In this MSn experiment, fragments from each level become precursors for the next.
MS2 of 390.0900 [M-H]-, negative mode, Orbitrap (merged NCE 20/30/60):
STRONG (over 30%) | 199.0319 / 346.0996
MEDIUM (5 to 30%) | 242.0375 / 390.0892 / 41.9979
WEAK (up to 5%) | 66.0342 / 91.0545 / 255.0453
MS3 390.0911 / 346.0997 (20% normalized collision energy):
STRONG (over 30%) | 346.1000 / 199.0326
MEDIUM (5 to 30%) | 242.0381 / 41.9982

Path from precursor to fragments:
C21H16N3O3S-, minus CO2 gives C20H16N3OS-
Predicted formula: C21H17N3O3S
What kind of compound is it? Carboxylic acids and derivatives / Amino acids, peptides, and analogues
Tentative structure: O=C(NC(Cc1ccccc1)C(=O)O)c1ccc2nc(-n3cccc3)sc2c1
